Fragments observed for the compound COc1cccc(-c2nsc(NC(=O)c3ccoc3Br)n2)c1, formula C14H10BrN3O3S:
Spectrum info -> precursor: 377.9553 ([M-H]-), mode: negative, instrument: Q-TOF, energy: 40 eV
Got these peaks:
LARGE [> 30 %] at m/z 212.9304,89.0145,78.9186.
MEDIUM [5–30 %] at m/z 254.0381,133.0040.
SMALL [≤ 5 %] at m/z 239.0164.
